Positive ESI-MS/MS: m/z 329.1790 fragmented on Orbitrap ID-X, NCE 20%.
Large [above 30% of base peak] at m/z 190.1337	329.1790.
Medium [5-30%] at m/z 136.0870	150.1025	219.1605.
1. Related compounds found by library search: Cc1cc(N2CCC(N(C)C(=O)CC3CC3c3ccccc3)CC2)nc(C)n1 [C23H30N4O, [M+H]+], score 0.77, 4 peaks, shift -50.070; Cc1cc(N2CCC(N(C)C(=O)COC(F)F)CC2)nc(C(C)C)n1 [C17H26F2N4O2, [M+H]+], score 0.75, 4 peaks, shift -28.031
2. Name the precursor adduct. [M+H]+
3. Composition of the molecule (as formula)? C18H24N4S
4. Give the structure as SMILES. Cc1cc(C)nc(N2CCC(N3CCc4sccc4C3)CC2)n1
